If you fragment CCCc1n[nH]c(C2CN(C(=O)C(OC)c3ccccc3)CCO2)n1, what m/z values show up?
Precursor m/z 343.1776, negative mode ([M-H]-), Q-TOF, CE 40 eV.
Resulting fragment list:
{"MZ": [123.0797,124.0881,136.0878,138.0672,149.0835,150.0915,165.1147,177.1135,195.1250],
 "relInt": [3,11,10,5,3,8,26,4,100],
 "label": ["C8H11O-","C6H10N3-","C7H10N3-","C6H8N3O-","C7H9N4-","C9H12NO-","C8H13N4-","C9H13N4-","C9H15N4O-"]}
